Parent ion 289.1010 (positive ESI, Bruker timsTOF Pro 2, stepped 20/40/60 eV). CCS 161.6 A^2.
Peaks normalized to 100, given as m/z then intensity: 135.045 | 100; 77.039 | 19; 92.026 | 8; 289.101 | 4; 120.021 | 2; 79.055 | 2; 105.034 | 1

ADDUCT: [M+H]+
FORMULA: C15H16N2O2S
PRECURSOR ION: C15H17N2O2S+
DIAGNOSTIC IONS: 135.045 = methylenedioxybenzyl or methoxybenzoyl, 77.039 = phenyl
SMILES: COc1ccccc1C(=O)N(c1nc(C)cs1)C1CC1
